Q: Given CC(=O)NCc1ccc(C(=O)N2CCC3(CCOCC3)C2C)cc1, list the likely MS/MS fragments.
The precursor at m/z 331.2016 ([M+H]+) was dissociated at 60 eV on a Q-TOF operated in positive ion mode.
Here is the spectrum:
TALL:
89.039 / 90.047 / 91.055 / 106.066 / 118.042 / 134.061 / 146.061 / 176.072
MEDIUM:
77.039 / 79.055 / 105.034 / 105.071 / 107.049 / 116.050 / 118.066 / 148.077
CCS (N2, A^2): 186.4
